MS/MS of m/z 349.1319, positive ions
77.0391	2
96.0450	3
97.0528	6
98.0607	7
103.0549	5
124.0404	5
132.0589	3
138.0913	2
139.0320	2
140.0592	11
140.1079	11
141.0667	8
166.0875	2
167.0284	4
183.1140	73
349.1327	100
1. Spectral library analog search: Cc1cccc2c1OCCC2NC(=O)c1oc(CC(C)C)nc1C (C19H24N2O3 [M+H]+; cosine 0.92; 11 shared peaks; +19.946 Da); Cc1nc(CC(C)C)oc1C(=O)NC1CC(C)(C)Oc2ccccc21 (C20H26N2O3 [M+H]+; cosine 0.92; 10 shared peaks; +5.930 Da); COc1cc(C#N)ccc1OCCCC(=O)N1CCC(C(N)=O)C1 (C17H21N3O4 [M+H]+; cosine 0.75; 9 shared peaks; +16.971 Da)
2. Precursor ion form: [M+H]+
3. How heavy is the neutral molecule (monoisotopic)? 348.1241
4. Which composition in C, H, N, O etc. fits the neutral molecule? C18H21ClN2O3
5. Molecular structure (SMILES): Cc1nc(CC(C)C)oc1C(=O)NC1CCOc2c(Cl)cccc21
6. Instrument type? Bruker timsTOF Pro 2
7. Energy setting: 20/40/60 eV combined
8. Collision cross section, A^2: 191.5
